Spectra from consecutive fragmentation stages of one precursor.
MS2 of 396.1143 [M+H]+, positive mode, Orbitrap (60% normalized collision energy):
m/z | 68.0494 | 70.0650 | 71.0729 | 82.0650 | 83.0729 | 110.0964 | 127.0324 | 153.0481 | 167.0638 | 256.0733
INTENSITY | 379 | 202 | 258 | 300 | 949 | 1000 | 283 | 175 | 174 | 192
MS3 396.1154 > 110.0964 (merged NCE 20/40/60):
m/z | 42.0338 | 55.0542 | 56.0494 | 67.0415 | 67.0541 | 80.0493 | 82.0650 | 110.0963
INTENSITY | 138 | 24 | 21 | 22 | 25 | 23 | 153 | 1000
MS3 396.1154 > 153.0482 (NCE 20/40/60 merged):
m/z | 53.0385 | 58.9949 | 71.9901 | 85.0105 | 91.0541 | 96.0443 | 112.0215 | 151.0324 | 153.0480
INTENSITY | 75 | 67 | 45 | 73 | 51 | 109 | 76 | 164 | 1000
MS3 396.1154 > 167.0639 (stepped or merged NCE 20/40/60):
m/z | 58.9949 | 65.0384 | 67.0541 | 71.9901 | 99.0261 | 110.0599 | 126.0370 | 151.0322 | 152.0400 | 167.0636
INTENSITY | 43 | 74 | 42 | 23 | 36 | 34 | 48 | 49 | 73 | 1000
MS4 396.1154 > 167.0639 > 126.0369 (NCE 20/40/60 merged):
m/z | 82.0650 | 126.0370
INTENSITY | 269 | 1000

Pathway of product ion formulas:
C18H23ClN3O3S+ -(C11H11ClN2O3S)-> C7H12N+
C18H23ClN3O3S+ -(C11H14ClNO3)-> C7H9N2S+
C18H23ClN3O3S+ -(C10H12ClNO3)-> C8H11N2S+ -(C2H3N)-> C6H8NS+
FORMULA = C18H22ClN3O3S
SMILES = COC(=O)c1ccc(OCCN2CCCC(c3nnc(C)s3)C2)c(Cl)c1
